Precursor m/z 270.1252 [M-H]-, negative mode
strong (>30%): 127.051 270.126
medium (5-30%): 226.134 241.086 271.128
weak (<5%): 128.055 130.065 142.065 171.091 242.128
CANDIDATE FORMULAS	C15H17N3O2 (+1.5 ppm), C9H23Cl2N5 (-2.1 ppm), C12H18FN3O3 (-2.7 ppm), C10H18ClN7 (+4.6 ppm); 19 CHNOPSFCl formulas within 10 ppm
FORMULA	C15H17N3O2
FRAGMENTS	241.086 C13H11N3O2-; 226.134 C14H16N3-; 127.051 C5H7N2O2-
GROUPS	imide; urea; benzene ring; indole
SMILES	CCC1NC(=O)N(CCc2cc3ccccc3[nH]2)C1=O
NAME	(5S)-5-ethyl-3-[2-(1H-indol-2-yl)ethyl]imidazolidine-2,4-dione
INSTRUMENT	Bruker timsTOF Pro 2
COLLISION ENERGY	20 eV
CCS	164.8
